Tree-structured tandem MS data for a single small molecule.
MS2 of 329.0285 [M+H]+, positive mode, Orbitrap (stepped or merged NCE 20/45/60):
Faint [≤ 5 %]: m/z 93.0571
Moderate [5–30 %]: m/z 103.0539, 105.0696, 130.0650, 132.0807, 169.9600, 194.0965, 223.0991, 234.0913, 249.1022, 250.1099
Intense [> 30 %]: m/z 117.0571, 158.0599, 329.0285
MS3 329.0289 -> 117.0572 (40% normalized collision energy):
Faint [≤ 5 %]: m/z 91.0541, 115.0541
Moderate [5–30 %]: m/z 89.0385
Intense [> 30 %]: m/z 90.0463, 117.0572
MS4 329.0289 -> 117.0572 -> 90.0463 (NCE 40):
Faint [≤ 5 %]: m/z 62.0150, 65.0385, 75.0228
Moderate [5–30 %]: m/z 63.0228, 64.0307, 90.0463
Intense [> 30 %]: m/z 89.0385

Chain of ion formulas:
C16H14BrN2O+ -(C8H7BrNO)-> C8H7N+ -(CHN)-> C7H6+
formula	C16H13BrN2O
smiles	Cc1ccc(C2C=NN(c3ccc(Br)cc3)C2=O)cc1
name	2-(4-bromophenyl)-4-(4-methylphenyl)-2,4-dihydro-3H-pyrazol-3-one
